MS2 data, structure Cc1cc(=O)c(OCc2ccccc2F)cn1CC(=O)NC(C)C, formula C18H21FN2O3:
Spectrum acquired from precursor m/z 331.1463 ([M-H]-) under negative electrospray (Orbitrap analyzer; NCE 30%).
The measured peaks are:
m/z 122.0241  5 "C6H4NO2-", 123.0319  9 "C6H5NO2-", 137.0474  100 "C7H7NO2-", 143.0495  17, 211.0630  4 "C13H9NO2-", 226.0863  5 "C14H12NO2-", 231.0690  20, 246.0924  11.
